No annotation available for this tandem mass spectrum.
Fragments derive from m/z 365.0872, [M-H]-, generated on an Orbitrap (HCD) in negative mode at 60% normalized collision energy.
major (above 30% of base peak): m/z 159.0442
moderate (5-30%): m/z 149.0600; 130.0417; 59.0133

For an [M-H]- ion, the uncharged species has mass 365.0872 + 1.0073 = 366.0945 Da.
Formula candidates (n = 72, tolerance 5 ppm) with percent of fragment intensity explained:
C15H20F2O6S -1.1 ppm, 100%
C11H11FN10O4 -1.1 ppm, 100%
C11H19N4O8P +1.2 ppm, 100%
C17H18O9 -1.7 ppm, 100%
C14H10N10O3 +2.0 ppm, 100%
Equal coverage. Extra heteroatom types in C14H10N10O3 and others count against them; C17H18O9 stands (-1.7 ppm, RDBE 9).
Formulas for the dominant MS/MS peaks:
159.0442 C10H7O2-, loss of C7H10O7
149.0600 C9H9O2-, loss of C8H8O7
130.0417 C9H6O-, loss of C8H11O8
59.0133 C2H3O2-, loss of C15H14O7; acetate or sugar cross-ring ion
Each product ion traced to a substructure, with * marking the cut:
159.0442 *C=Cc1cc2ccoc2cc1O*
Ontology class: Organic oxygen compounds > Organooxygen compounds
Q: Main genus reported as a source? Cullen
Thus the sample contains Psoralenoside (C17H18O9), drawn as O=C(O)C=Cc1cc2ccoc2cc1OC1OC(CO)C(O)C(O)C1O.
